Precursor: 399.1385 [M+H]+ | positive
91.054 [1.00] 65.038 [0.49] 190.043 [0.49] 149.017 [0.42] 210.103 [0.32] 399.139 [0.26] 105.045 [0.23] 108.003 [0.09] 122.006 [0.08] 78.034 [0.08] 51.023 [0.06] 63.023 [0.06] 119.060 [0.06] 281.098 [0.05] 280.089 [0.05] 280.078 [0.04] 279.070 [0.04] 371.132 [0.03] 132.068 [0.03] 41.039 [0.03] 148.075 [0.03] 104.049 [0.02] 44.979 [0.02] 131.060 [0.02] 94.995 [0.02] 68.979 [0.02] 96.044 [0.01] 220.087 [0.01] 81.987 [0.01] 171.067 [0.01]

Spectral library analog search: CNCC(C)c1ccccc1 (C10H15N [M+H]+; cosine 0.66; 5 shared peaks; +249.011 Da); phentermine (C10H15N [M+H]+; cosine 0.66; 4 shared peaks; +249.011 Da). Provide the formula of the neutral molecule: C22H18N6S. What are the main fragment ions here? 281.098 C16H15N3S+, 280.089 C16H14N3S+, 190.043 C9H8N3S+, 91.054 C7H7+. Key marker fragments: 91.054 = benzyl/tropylium. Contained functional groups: thioether; benzene ring. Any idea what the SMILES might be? c1ccc(CSc2nnc(Cn3nnc4ccccc43)n2-c2ccccc2)cc1. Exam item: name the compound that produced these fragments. 1-{[5-(benzylsulfanyl)-4-phenyl-4H-1,2,4-triazol-3-yl]methyl}-1H-benzotriazole. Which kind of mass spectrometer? Orbitrap ID-X, MSn scans merged into one pseudo-MS2. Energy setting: merged NCE 15/20/30/40/60.
